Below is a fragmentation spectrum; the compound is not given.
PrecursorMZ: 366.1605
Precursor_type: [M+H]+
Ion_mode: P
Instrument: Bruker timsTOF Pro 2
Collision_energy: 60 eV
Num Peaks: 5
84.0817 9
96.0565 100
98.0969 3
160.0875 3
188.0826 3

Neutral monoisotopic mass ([M+H]+): 366.1605 - 1.0073 = 365.1532 Da
10 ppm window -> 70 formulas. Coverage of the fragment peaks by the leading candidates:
C16H21ClFN7 +0.3 ppm, 100%
C24H19N3O +1.1 ppm, 100%
C16H23N5O3S +2.9 ppm, 100%
C19H19F4N3 +4.7 ppm, 100%
C17H16FN9 +5.4 ppm, 100%
Coverage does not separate C16H23N5O3S from C24H19N3O; the formula is C16H23N5O3S (+2.9 ppm, RDBE 8).
Peak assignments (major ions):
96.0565 C4H6N3+, loss of C12H18N2O3S
84.0817 C5H10N+, loss of C11H14N4O3S; tetrahydropyridinium (piperidine type)
Putative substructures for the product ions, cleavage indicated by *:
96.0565 *Cc1ncnn1C
Thus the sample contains 1-(1-{4-[(1-methyl-1H-1,2,4-triazol-5-yl)methoxy]benzenesulfonyl}piperidin-2-yl)methanamine (C16H23N5O3S), drawn as c1(COc2ccc(S(=O)(=O)N3CCCCC3CN)cc2)ncnn1C.
Positional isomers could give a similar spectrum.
